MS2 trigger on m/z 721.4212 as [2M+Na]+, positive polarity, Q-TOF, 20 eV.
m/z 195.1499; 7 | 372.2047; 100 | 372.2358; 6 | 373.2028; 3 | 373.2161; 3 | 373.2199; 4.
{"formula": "C19H28FN3O2", "precursor_ion": "C38H56F2N6NaO4+", "groups": "tertiary amine, urea, benzene ring, aryl fluoride", "smiles": "CN(C)CCN(CC1CCCO1)C(=O)NC1CCc2c(F)cccc21", "name": "3-[2-(dimethylamino)ethyl]-1-(4-fluoro-2,3-dihydro-1H-inden-1-yl)-3-[(oxolan-2-yl)methyl]urea"}
